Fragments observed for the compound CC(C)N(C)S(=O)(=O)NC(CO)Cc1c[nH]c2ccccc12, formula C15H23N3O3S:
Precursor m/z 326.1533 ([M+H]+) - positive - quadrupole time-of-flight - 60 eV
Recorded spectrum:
77.0391 [6%] <C6H5+>, 103.0546 [9%], 128.0535 [5%], 130.0654 [100%] <C9H8N+>, 144.0806 [3%] <C10H10N+>
Ion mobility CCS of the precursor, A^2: 170.7
